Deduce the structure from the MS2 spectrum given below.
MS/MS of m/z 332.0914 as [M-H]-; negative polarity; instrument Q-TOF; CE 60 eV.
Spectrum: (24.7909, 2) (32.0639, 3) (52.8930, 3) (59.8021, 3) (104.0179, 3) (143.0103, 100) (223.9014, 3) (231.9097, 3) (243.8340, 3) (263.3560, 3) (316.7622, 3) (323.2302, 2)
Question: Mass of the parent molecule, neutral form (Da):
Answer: 333.0988
Question: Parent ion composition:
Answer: C15H14F4NO3-
Question: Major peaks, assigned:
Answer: 143.0103 C7H2F3-
Question: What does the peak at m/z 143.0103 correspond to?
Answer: C7H2F3-
Question: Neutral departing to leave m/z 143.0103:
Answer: C8H12FNO3
Question: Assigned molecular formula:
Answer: C15H15F4NO3
Question: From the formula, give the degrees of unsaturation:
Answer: 7
Question: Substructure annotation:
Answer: carboxylic acid, amide, benzene ring, trifluoromethyl, aryl fluoride
Question: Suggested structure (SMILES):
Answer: O=C(NC1CCC(C(=O)O)CC1)c1cc(C(F)(F)F)ccc1F
